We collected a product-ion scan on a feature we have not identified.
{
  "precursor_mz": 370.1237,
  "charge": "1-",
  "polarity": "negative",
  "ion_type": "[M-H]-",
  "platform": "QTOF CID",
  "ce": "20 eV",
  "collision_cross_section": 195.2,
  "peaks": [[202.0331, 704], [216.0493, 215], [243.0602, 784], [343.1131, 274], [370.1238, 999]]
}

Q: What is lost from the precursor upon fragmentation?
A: CHN (hydrogen cyanide) to 343.1131
Q: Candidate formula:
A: C19H21N3O3S
Q: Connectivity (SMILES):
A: C1CCOC1CNC(=O)c1cc(-c2cc(C)sc2C)nc2onc(C)c12
Q: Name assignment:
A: 6-(2,5-dimethylthiophen-3-yl)-3-methyl-N-[(oxolan-2-yl)methyl]-[1,2]oxazolo[5,4-b]pyridine-4-carboxamide
